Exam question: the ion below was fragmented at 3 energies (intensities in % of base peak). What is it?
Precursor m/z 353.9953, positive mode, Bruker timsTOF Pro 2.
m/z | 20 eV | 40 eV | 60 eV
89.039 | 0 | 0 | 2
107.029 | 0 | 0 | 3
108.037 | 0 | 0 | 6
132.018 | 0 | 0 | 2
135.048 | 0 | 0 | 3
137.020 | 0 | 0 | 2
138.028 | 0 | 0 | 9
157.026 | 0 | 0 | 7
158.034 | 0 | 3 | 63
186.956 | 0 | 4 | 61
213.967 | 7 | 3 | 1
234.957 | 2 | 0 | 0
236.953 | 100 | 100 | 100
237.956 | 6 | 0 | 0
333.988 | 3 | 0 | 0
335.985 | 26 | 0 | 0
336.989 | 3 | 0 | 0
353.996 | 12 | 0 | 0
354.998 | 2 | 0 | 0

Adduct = [M+H]+
Fragments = 335.985 C12H10BrF3NO2+, 236.953 C8H5BrF3+, 186.956 C7H5BrF+, 158.034 C8H5F3+
Formula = C12H11BrF3NO3
Smiles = CC(C(=O)O)C(=O)NCc1ccc(Br)cc1C(F)(F)F
